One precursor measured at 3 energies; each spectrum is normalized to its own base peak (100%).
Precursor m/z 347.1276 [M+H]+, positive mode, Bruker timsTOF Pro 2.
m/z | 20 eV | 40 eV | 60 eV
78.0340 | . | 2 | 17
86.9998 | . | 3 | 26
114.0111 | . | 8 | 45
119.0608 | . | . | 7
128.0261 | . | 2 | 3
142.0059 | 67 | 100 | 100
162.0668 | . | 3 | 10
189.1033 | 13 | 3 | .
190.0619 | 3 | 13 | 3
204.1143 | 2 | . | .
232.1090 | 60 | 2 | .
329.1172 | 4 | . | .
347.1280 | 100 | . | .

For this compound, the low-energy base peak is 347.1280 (C17H20ClN4O2+) and the high-energy base peak is 142.0059 (C6H5ClNO+).
{"formula": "C17H19ClN4O2", "smiles": "Cn1cc(Cl)cc1C(=O)Nc1cc(C(N)=O)ccc1N1CCCC1", "name": "N-[5-carbamoyl-2-(pyrrolidin-1-yl)phenyl]-4-chloro-1-methyl-1H-pyrrole-2-carboxamide"}
